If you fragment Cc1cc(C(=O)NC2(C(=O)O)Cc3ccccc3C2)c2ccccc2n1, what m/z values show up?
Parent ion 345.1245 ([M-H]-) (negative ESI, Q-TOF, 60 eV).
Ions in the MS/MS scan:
ABUNDANT (above 30% of base peak) | 115.055 130.066 142.066 158.061
LESS ABUNDANT (5-30%) | 131.050 140.050
LOW ABUNDANCE (below 5%) | 157.052 256.113
